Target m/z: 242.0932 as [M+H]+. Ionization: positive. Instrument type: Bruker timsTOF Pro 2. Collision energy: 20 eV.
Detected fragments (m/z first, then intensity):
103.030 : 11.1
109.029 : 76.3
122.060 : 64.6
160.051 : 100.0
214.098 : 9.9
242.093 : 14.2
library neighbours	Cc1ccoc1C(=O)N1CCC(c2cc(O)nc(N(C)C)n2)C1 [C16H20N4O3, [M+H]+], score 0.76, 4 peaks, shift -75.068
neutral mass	241.0851
formula	C13H11N3O2
fragments	214.098 C12H12N3O+, 160.051 C8H6N3O+, 122.060 C7H8NO+, 109.029 C6H5O2+, 103.030 C6H3N2+
smiles	c1c(C#N)ccnc1N(C)C(=O)c1occc1C
